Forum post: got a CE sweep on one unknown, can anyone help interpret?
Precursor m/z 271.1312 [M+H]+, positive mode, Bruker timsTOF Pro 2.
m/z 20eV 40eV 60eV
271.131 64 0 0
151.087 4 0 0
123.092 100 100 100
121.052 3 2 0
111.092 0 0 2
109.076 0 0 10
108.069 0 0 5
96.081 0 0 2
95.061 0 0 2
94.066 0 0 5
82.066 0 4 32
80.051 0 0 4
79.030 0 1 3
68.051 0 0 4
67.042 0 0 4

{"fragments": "123.092 C7H11N2+", "formula": "C13H14N6O", "smiles": "C(c1nc(-c2cnccn2)no1)c1c(C)nn(C)c1C"}
